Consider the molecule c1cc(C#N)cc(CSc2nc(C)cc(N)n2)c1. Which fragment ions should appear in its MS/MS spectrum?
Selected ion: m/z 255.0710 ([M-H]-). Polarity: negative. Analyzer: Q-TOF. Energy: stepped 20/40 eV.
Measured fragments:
abundant, > 30 % | 156.0562; 221.0815; 255.0692 [C13H11N4S-]
less abundant, 5–30 % | 106.0424 [C5H4N3-]; 134.0076; 140.0243
low abundance, ≤ 5 % | 139.0218 [C5H5N3S-]
Ion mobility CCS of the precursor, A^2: 161.6
